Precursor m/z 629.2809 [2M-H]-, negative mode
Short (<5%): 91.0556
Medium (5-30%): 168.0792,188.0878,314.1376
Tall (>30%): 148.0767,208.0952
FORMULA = C16H20F3NO2
SMILES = CN(Cc1ccc(O)cc1)C(=O)C1CCCCC1C(F)(F)F
INSTRUMENT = Bruker timsTOF Pro 2
COLLISION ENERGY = stepped 20/40/60 eV
CCS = 250.6
